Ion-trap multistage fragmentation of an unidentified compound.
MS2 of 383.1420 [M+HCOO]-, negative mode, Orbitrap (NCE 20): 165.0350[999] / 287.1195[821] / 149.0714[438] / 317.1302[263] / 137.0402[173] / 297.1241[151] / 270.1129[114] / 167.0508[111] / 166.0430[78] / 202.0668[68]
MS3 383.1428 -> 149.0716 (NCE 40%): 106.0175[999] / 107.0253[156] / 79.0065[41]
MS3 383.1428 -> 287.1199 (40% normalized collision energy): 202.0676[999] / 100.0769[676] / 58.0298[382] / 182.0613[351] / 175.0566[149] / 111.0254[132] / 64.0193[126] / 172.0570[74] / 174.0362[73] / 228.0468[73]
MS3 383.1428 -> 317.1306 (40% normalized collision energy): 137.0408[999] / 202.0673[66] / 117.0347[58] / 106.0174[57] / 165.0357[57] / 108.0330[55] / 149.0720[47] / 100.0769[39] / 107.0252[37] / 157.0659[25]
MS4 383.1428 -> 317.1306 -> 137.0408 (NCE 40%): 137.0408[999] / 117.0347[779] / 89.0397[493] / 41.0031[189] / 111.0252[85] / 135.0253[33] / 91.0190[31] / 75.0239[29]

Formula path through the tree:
C18H21F2N2O5- -(C10H12F2O4)-> C8H9N2O-
C18H21F2N2O5- -(C2H5FO3)-> C16H16FN2O2-
C18H21F2N2O5- -(CH3FO2)-> C17H18FN2O3- -(C9H12N2O2)-> C8H6FO-
Q: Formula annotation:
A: C17H20F2N2O3
Q: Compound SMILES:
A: CC(C)N1C(=O)CCC1C(=O)NC1(c2c(F)cccc2F)COC1
Q: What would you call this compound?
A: (2S)-N-[3-(2,6-difluorophenyl)oxetan-3-yl]-5-oxo-1-(propan-2-yl)pyrrolidine-2-carboxamide
